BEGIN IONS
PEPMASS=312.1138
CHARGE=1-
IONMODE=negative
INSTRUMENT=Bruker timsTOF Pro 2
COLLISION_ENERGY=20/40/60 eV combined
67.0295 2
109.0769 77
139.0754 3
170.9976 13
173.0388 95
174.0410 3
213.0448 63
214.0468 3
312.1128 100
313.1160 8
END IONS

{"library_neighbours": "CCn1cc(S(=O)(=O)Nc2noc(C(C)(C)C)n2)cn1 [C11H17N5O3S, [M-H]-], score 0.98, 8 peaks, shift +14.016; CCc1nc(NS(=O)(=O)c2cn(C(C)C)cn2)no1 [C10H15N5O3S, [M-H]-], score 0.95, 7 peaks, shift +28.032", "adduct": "[M-H]-", "neutral_mass": "313.1209", "candidate_formulas": "C12H19N5O3S (+0.7 ppm), C10H21F2N5S2 (+1.4 ppm), C9H20FN5O4S (-3.0 ppm), C12H19F4N3S (-8.0 ppm); 36 CHNOPSFCl formulas within 10 ppm", "formula": "C12H19N5O3S", "fragments": "173.0388 C6H9N2O2S-; 109.0769 C6H9N2-", "smiles": "O=S(=O)(Nc1noc(C(C)(C)C)n1)c1cnn(C(C)C)c1"}
